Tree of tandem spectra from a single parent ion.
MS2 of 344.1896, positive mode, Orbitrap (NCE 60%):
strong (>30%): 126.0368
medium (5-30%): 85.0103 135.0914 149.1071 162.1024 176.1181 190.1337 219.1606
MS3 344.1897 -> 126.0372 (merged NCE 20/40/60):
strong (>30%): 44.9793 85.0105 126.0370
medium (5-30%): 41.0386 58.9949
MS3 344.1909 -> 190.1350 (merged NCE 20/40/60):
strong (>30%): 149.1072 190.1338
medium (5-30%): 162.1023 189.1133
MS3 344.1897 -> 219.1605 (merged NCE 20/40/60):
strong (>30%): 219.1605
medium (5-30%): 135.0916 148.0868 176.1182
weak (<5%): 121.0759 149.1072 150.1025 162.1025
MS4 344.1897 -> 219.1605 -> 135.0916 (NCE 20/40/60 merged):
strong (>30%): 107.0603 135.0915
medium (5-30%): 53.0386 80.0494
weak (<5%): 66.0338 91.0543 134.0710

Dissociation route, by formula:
C18H26N5S+ -(C12H18N4)-> C6H8NS+
C18H26N5S+ -(C7H10N2S)-> C11H16N3+
C18H26N5S+ -(C6H7NS)-> C12H19N4+ -(C4H8N2)-> C8H11N2+
Adduct: [M+H]+
Formula: C18H25N5S
Smiles: Cc1nc(C)c(CN2CCN(c3ncnc4c3CCCC4)CC2)s1
Name: 4-{4-[(2,4-dimethyl-1,3-thiazol-5-yl)methyl]piperazin-1-yl}-5,6,7,8-tetrahydroquinazoline
